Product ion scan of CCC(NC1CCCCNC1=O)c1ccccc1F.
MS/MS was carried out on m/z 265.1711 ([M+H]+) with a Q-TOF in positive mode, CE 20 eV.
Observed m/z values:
84.0817 42 C5H10N+
101.1081 2 C5H13N2+
109.0454 55 C7H6F+
129.1028 100 C6H13N2O+
137.0769 34 C9H10F+
265.1722 6 C15H22FN2O+
Ion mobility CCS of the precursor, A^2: 159.1
